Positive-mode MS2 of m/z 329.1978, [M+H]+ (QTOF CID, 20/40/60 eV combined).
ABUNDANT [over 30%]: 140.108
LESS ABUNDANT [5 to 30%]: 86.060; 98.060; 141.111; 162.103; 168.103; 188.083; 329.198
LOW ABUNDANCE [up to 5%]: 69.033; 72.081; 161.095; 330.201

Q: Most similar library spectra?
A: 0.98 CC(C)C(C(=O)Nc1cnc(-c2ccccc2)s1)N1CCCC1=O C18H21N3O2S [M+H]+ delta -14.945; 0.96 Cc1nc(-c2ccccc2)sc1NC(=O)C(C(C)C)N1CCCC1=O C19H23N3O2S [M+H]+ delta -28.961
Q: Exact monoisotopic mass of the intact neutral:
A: 328.1899
Q: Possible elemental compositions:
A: C18H24N4O2 (+1.8 ppm), C15H28ClF3N2 (+3.7 ppm), C14H30ClFN2O3 (-7.2 ppm), C13H22F2N8 (-9.2 ppm); 29 CHNOPSFCl formulas within 10 ppm
Q: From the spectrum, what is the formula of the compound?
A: C18H24N4O2
Q: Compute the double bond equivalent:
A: 9
Q: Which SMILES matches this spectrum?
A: c1cc(NC(=O)C(C(C)C)N2CCCC2=O)cc2nc(C)n(C)c12
